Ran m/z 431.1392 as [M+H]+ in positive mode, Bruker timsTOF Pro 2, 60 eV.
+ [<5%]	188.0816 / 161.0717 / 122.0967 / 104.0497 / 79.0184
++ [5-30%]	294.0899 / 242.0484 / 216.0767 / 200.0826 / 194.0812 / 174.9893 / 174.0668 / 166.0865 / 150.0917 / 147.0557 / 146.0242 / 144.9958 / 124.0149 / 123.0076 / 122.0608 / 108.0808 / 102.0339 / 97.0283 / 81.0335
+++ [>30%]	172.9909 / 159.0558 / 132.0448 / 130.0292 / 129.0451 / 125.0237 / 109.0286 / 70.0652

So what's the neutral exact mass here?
430.1311
Formula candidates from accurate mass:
C11H24FN8O5PS (+1.7 ppm), C20H22N4O5S (+1.9 ppm), C11H24F5N6O2PS (-4.6 ppm), C13H22F4N8S2 (-6.0 ppm), C9H26Cl2F2N10OS (-8.8 ppm); 241 CHNOPSFCl formulas within 10 ppm
Assigned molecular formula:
C20H22N4O5S
Fragment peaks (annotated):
174.0668 C9H8N3O+, 172.9909 C6H5O4S+, 159.0558 C9H7N2O+, 132.0448 C8H6NO+, 130.0292 C8H4NO+, 129.0451 C8H5N2+, 109.0286 C6H5O2+, 70.0652 C4H8N+
What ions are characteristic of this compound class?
70.0652 = pyrrolinium (proline/pyrrolidine immonium)
2D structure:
Cc1oc(C(=O)N(C)Cc2nc3ccccc3c(=O)[nH]2)cc1S(=O)(=O)N1CCCC1
